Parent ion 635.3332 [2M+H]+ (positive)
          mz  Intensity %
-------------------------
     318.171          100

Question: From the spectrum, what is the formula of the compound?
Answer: C18H23NO4
Question: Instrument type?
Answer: Bruker timsTOF Pro 2
Question: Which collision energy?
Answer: 20 eV
Question: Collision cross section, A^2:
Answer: 244.5
